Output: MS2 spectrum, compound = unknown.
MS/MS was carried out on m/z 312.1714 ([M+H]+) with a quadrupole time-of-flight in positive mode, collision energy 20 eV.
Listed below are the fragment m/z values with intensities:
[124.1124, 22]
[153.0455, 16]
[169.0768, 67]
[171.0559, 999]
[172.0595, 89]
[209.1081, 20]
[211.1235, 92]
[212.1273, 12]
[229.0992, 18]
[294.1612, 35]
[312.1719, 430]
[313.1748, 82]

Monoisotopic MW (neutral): 311.1634
Assign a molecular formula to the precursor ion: C18H22N3O2+
Suggest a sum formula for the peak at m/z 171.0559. C10H7N2O+
Neutral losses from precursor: H2O (water) to 294.1612
Which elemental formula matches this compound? C18H21N3O2
What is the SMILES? c1(-c2cn[nH]c2)ccccc1C(=O)N1CC(C)OC(C2CC2)C1
Name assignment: 2-cyclopropyl-6-methyl-4-[2-(1H-pyrazol-4-yl)benzoyl]morpholine
